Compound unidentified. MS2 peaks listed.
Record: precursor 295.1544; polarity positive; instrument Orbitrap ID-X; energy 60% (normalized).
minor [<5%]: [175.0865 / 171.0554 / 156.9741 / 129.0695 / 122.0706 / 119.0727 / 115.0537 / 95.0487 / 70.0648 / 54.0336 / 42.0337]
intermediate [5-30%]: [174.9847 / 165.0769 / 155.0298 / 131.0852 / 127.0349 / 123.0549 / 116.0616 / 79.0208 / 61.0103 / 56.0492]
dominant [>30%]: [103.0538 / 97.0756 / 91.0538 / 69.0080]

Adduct [M+H]+ -> M = 295.1544 - 1.0073 = 294.1471 Da
Exam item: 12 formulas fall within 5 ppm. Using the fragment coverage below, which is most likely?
C9H22N6O3S -1.0 ppm, 59%
C17H18N4O -3.2 ppm, 87%
C10H23N4O4P +4.9 ppm, 57%
m/z 131.0852 fits C17H18N4O (as C10H11+) and rules out C9H22N6O3S.
Going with C17H18N4O here - most fragments fit it, -3.2 ppm off, RDBE 11.
Peak-by-peak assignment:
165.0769 C7H9N4O+, loss of C10H10
131.0852 C10H11+, loss of C7H8N4O
123.0549 C6H7N2O+, loss of C11H12N2
103.0538 C8H7+, loss of C9H12N4O
97.0756 C5H9N2+, loss of C12H10N2O
91.0538 C7H7+, loss of C10H12N4O
69.0080 C2HN2O+, loss of C15H18N2
Bond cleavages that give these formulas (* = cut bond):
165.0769 *c1noc(-c2c(C)cnn2C)n1
131.0852 *C1(c2ccccc2)CCC1
123.0549 *c1nc(C2(*)CCC2)no1
97.0756 *c1c(C)cnn1C
Correct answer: c1cccc(C2(c3noc(-c4c(C)cnn4C)n3)CCC2)c1 with formula C17H18N4O
